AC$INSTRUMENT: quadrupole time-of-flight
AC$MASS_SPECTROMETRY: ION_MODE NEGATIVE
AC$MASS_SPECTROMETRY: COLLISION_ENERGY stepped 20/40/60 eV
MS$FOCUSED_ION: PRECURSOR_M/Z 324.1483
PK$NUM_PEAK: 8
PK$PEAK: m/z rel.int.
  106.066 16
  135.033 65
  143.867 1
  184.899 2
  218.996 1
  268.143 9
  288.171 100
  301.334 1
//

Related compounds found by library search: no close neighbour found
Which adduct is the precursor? [M+Cl]-
What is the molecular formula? C16H23N3O2
Label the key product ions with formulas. 288.171 C16H22N3O2-; 106.066 C7H8N-
SMILES: CCc1cncc(C(=O)NC2CC(=O)N(C(C)(C)C)C2)c1
